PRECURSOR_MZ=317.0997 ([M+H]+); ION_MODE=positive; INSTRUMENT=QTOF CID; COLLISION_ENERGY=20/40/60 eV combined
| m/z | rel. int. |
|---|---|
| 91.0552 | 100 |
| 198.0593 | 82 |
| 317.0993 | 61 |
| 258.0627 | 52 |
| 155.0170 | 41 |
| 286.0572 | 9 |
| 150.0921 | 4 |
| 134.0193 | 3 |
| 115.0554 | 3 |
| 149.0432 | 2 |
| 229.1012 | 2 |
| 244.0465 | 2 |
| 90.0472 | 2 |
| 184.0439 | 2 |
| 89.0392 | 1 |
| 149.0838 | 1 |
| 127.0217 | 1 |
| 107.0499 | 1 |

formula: C13H20N2O3S2
smiles: CNC(=O)C(C)SCc1cccc(S(=O)(=O)N(C)C)c1
